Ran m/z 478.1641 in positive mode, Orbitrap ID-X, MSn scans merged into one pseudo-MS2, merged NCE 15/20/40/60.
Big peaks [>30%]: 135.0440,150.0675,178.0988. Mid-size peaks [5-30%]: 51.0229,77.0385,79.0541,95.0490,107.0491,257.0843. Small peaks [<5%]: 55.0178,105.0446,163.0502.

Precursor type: [M+NH4]+
Calc. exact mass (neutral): 460.1304
Deduce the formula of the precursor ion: C22H28N3O7S+
Which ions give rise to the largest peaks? 178.0988 C11H14O2+, 150.0675 C9H10O2+, 135.0440 C8H7O2+
Suggest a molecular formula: C22H24N2O7S
What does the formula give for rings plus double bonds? 12
Inferred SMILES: CCOc1cc(C(CS(C)(=O)=O)N2C(=O)c3cccc(NC(C)=O)c3C2=O)ccc1OC
Compound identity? Apremilast
